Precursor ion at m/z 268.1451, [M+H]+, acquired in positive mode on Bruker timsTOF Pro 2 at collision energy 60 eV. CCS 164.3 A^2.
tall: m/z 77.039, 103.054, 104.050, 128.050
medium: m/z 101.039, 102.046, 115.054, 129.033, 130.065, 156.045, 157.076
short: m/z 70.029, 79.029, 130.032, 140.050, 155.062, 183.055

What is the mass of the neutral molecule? 267.1372. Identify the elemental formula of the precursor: C16H18N3O+. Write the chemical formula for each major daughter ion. 157.076 C10H9N2+; 140.050 C10H6N+; 77.039 C6H5+; 70.029 C3H4NO+. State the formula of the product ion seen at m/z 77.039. C6H5+. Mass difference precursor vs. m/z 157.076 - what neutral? C6H9NO. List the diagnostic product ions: 77.039 = phenyl. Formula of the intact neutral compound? C16H17N3O. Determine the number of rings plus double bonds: 10. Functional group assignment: amide; benzene ring; pyrimidine. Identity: N-(1-cyclopropylethyl)-4-phenylpyrimidine-5-carboxamide. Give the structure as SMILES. CC(NC(=O)c1cncnc1-c1ccccc1)C1CC1.
